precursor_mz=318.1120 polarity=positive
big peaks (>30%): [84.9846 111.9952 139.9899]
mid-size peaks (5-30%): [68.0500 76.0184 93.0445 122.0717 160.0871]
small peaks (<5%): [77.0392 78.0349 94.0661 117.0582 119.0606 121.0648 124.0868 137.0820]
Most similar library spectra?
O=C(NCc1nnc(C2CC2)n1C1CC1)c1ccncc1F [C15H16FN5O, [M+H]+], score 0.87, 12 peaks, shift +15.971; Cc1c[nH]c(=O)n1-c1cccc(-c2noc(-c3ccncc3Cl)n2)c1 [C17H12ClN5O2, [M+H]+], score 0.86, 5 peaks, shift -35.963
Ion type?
[M+H]+
So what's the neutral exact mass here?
317.1043
Which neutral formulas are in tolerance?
C15H16ClN5O (+1.2 ppm), C9H17F2N3O7 (+4.0 ppm), C10H13F6N5 (-8.8 ppm), C18H12FN5 (-9.3 ppm); 56 CHNOPSFCl formulas within 10 ppm
Predicted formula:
C15H16ClN5O
Can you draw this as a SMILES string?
O=C(NCc1nnc(C2CC2)n1C1CC1)c1ccncc1Cl
MS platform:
Bruker timsTOF Pro 2
Energy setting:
60 eV
CCS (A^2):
175.5
